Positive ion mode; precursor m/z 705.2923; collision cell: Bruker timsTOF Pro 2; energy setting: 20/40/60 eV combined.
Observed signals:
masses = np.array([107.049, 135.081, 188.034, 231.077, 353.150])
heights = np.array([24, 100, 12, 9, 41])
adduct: [2M+H]+
formula: C20H20N2O4
diagnostic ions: 107.049 = hydroxybenzyl
smiles: CCOc1ccc(CN(C)C(=O)c2ccc3c(c2)C(=O)N(C)C3=O)cc1
name: N-[(4-ethoxyphenyl)methyl]-N,2-dimethyl-1,3-dioxo-2,3-dihydro-1H-isoindole-5-carboxamide
